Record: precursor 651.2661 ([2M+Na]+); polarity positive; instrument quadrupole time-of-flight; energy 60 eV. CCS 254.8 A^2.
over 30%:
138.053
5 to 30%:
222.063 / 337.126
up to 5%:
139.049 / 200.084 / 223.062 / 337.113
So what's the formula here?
C16H18N4O3
functional_groups:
carboxylic acid, urea, benzene ring, pyrrolidine, pyrazole
SMILES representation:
c1cccc(-c2cn(C)nc2NC(=O)N2CCC(C(=O)O)C2)c1
